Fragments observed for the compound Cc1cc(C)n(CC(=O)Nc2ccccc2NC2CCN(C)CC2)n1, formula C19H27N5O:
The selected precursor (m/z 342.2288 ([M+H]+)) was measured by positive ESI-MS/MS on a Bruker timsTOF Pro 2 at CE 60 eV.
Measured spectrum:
# >30%
98.097	70.065
# 5-30%
96.081	109.076	164.118	83.073	131.061
# <5%
82.065	69.069	136.088
Ion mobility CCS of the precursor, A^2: 178.2
